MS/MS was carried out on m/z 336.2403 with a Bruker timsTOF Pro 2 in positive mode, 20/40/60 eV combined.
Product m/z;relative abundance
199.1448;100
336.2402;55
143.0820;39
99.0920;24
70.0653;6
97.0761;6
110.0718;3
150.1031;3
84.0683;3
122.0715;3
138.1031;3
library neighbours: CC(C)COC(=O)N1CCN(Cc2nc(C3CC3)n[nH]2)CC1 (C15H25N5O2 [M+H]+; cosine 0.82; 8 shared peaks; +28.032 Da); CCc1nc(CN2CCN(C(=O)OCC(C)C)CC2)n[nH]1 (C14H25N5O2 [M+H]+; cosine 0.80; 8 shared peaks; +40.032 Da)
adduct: [M+H]+
candidate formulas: C17H29N5O2 (+2.7 ppm), C16H34ClN3O2 (-2.8 ppm), C17H37NOS2 (+4.1 ppm); 11 CHNOPSFCl formulas within 10 ppm
formula: C17H29N5O2
precursor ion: C17H30N5O2+
fragments: 199.1448 C10H19N2O2+; 143.0820 C6H11N2O2+; 99.0920 C5H11N2+
groups: tertiary amine, carbamate, piperazine
smiles: CC(C)COC(=O)N1CCN(Cc2nnc(C3CCC3)n2C)CC1
name: 2-methylpropyl 4-[(5-cyclobutyl-4-methyl-4H-1,2,4-triazol-3-yl)methyl]piperazine-1-carboxylate
